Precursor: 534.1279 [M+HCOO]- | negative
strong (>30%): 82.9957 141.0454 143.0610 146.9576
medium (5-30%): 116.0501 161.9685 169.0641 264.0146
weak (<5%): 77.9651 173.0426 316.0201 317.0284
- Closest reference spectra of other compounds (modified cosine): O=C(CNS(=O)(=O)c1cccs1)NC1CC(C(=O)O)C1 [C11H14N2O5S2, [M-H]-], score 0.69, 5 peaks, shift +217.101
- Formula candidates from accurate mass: C20H28Cl2F3NO5 (+0.1 ppm), C25H23N5O2S2 (+0.8 ppm), C18H24ClF4N3O6 (+1.5 ppm), C23H25FN3O4PS (+2.0 ppm), C20H31Cl2F2NO4S (-4.5 ppm); 187 CHNOPSFCl formulas within 5 ppm
- what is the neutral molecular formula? C25H23N5O2S2
- Assign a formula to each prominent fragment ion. 264.0146 C12H10NO2S2-, 161.9685 C4H4NO2S2-, 146.9576 C4H3O2S2-, 116.0501 C8H6N-, 82.9957 C4H3S-
- Is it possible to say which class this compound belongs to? Organoheterocyclic compounds > Benzodiazepines > 1,4-benzodiazepines
- Top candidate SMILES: N#Cc1ccc2c(c1)CN(S(=O)(=O)c1cccs1)C(Cc1ccccc1)CN2Cc1cnc[nH]1
- MS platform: Orbitrap ID-X
- CE: 60% (normalized)
